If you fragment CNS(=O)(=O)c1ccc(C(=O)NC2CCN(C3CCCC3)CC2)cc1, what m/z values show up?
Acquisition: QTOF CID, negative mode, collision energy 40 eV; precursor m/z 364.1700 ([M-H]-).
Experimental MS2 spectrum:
strong: 106.0667 [C7H8N-] 170.0269 [C7H8NO2S-] 300.2082
medium: 139.9931 364.1686 [C18H26N3O3S-]
weak: 93.9985 [CH4NO2S-] 104.0522 [C7H6N-] 148.0636 149.0720
CCS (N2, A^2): 207.4
